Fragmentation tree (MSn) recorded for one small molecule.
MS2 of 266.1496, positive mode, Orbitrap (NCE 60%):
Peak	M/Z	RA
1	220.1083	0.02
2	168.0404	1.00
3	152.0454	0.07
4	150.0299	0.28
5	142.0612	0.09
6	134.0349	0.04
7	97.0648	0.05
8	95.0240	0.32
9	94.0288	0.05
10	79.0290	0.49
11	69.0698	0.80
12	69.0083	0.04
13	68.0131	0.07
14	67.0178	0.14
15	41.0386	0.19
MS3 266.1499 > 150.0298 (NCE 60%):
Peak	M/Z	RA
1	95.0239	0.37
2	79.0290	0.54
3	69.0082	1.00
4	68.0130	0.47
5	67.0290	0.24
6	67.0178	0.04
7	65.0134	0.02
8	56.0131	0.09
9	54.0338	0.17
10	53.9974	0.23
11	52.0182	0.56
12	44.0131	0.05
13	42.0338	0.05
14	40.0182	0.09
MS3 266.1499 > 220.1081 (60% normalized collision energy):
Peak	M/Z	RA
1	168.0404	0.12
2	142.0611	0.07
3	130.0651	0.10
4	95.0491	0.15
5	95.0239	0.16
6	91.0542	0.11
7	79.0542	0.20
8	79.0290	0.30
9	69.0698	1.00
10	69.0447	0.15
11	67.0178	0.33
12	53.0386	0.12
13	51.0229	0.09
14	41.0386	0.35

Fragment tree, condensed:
C13H20N3O3+ -(C7H16O)-> C6H4N3O2+
C13H20N3O3+ -(C2H6O)-> C11H14N3O2+
{"adduct": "[M+H]+", "formula": "C13H19N3O3", "smiles": "Cc1c(NC(=O)C(C)C2CC2)n[nH]c1C(=O)OCC"}
